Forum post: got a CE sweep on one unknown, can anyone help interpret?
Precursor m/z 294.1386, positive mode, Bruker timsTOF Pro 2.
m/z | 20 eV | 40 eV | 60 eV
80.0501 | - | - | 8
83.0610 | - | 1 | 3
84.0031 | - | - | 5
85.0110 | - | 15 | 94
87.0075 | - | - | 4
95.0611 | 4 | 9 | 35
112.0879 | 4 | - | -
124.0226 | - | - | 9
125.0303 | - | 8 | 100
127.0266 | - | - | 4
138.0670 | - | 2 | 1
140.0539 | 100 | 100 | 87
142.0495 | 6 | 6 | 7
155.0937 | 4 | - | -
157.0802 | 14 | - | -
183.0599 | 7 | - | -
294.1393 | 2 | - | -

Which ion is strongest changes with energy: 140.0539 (C7H10NS+) at the low end, 125.0303 (C6H7NS+) at the high end.
1. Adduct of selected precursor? [M+H]+
2. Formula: C13H19N5OS
3. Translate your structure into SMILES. CCc1nc(C(C)NC(=O)NCc2ccnn2C)cs1
